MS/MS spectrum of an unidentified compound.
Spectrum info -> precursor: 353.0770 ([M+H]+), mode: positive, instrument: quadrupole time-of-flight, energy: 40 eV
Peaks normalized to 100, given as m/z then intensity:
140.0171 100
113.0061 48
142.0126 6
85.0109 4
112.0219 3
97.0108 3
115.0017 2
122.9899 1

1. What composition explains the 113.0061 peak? C5H5OS+
2. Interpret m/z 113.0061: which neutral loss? C11H10F2N2O2
3. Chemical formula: C16H14F2N2O3S
4. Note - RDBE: 10
5. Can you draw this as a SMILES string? NC(=O)c1csc(CN2CC3Oc4c(F)ccc(F)c4OC3C2)c1
